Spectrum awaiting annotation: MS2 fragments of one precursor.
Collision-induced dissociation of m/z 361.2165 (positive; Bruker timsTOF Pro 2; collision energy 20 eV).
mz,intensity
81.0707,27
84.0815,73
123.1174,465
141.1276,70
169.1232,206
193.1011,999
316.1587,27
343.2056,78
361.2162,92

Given [M+H]+, one obtains M = 361.2165 - 1.0073 = 360.2092 Da.
Mass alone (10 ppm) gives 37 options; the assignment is C17H32N2O4S, error +2.6 ppm, RDBE 3.
Peak-by-peak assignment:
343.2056 C17H31N2O3S+, loss of water (H2O)
169.1232 C10H17O2+, loss of C7H16N2O2S
141.1276 C9H17O+, loss of C8H16N2O3S
123.1174 C9H15+, loss of C8H18N2O4S
84.0815 C5H10N+, loss of C12H23NO4S; tetrahydropyridinium (piperidine type)
Observed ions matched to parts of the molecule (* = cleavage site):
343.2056 *C1CCC(C(C)(C)C(=O)N2CCCC(S(=O)(=O)N(C)C)C2)CC1
169.1232 *C(=O)C(C)(C)C1CCC(O)CC1
141.1276 *C(C)(C)C1CCC(O)CC1
123.1174 *C1CCC(C(*)(C)C)CC1
Correct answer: CN(C)S(=O)(=O)C1CCCN(C(=O)C(C)(C)C2CCC(O)CC2)C1 with formula C17H32N2O4S
